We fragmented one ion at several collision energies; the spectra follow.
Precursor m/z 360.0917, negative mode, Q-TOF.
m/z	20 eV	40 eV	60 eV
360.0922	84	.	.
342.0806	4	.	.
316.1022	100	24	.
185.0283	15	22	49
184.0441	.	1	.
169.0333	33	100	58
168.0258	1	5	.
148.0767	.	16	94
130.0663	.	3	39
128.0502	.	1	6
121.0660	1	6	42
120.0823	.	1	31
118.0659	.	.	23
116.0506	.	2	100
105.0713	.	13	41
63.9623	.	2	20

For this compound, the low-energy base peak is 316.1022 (C17H18NO3S-) and the high-energy base peak is 116.0506 (C8H6N-).
{"adduct": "[M-H]-", "fragments": "316.1022 C17H18NO3S-, 185.0283 C8H9O3S-, 169.0333 C8H9O2S-, 148.0767 C9H10NO-, 130.0663 C9H8N-, 121.0660 C8H9O-, 120.0823 C8H10N-, 118.0659 C8H8N-", "formula": "C18H19NO5S", "smiles": "c1(C)cc(S(=O)(=O)N2CC(O)Cc3ccccc32)cc(C(=O)O)c1C", "name": "5-[(3-hydroxy-1,2,3,4-tetrahydroquinolin-1-yl)sulfonyl]-2,3-dimethylbenzoic acid"}
